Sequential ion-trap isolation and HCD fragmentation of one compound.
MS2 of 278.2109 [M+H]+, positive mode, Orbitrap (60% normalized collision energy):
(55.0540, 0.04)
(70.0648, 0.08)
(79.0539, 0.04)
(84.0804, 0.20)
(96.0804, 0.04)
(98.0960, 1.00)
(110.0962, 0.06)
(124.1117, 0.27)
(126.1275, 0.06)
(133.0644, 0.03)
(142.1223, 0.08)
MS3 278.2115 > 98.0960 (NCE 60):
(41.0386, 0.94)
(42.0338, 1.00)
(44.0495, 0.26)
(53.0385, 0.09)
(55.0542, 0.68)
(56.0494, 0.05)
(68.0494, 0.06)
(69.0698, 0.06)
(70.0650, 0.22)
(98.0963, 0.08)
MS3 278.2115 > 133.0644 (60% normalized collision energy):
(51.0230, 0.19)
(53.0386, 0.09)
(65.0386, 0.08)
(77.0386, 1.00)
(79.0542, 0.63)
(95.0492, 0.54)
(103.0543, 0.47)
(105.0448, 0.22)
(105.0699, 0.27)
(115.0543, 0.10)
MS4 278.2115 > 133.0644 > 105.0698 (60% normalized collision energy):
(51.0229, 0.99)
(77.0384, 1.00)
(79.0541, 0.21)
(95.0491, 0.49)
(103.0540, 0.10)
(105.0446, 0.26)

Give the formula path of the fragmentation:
C17H28NO2+ -(C11H16O2)-> C6H12N+
C17H28NO2+ -(C8H19NO)-> C9H9O+ -(CO)-> C8H9+
FORMULA: C17H27NO2
SMILES: CCCc1ccc(OCC(O)CN2CCCCC2)cc1
